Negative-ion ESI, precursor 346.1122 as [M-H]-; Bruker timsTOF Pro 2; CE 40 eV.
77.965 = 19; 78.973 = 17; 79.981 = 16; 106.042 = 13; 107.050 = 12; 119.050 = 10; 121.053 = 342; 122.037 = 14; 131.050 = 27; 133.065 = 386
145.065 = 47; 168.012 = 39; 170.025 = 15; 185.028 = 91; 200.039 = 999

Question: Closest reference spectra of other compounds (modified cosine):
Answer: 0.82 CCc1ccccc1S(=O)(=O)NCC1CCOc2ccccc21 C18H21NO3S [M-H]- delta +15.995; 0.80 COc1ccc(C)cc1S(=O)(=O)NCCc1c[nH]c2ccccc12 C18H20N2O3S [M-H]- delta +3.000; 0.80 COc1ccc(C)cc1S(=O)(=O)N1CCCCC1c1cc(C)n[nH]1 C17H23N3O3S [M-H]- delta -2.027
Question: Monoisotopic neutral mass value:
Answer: 347.1191
Question: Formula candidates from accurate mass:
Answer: C18H21NO4S (+1.0 ppm), C9H20F3N7S2 (+6.1 ppm), C10H26ClN5O2S2 (-6.2 ppm), C14H14F5N5 (+7.3 ppm), C14H23ClN3O3P (+8.4 ppm); 70 CHNOPSFCl formulas within 10 ppm
Question: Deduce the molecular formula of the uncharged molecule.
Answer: C18H21NO4S
Question: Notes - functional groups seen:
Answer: methoxy, sulfonamide, benzene ring
Question: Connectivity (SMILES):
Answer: COc1ccc(C)cc1S(=O)(=O)NCC1CCOc2ccccc21
